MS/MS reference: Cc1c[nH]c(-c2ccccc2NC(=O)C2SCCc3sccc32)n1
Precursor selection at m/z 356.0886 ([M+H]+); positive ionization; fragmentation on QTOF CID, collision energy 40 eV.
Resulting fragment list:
strong (>30%): 154.999 174.103
medium (5-30%): 121.011 122.019
weak (<5%): 111.027 157.076 200.082
